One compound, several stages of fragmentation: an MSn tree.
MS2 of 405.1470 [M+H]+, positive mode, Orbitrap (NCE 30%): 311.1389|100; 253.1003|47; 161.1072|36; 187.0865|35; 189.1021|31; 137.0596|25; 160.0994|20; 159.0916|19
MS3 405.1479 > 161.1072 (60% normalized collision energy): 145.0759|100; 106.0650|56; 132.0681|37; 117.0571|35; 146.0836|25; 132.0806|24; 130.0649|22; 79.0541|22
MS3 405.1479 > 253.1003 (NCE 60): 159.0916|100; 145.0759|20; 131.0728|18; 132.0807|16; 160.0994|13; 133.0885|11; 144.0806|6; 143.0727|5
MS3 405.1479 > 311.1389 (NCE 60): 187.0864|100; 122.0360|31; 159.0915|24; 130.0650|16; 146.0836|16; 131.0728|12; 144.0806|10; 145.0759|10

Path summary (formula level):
C20H25N2O5S+ -(C10H12O5S)-> C10H13N2+
C20H25N2O5S+ -(C8H8O3)-> C12H17N2O2S+
C20H25N2O5S+ -(C2H6O2S)-> C18H19N2O3+
{"formula": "C20H24N2O5S", "smiles": "CCS(=O)(=O)N1CCCc2cc(NC(=O)COc3ccccc3OC)ccc21", "name": "N-[1-(ethanesulfonyl)-1,2,3,4-tetrahydroquinolin-6-yl]-2-(2-methoxyphenoxy)acetamide"}
